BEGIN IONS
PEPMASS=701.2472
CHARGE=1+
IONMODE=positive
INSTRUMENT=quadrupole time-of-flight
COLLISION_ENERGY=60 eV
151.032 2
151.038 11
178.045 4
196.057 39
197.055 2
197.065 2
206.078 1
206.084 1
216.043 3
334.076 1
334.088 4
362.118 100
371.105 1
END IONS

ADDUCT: [2M+Na]+
FORMULA: C17H19F2NO4
FRAGMENTS: 196.057 C10H8F2NO+; 151.038 C6H8NaO3+
RDBE: 8
SMILES: c1(F)ccc(C2(NC(=O)C3CC(C)C(C(=O)O)O3)CCC2)c(F)c1
